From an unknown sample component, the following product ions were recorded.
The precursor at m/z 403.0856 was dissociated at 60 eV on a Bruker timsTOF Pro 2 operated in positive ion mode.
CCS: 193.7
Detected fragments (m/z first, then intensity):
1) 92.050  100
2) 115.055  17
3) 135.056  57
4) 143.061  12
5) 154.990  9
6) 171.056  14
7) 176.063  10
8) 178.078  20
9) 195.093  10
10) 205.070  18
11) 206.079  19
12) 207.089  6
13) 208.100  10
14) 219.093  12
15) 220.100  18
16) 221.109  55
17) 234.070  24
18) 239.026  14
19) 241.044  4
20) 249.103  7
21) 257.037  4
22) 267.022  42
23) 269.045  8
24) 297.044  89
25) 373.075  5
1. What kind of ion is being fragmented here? [M+H]+
2. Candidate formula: C23H15ClN2O3
3. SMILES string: Cc1ccnc(N2C(=O)c3oc4ccc(Cl)cc4c(=O)c3C2c2ccccc2)c1
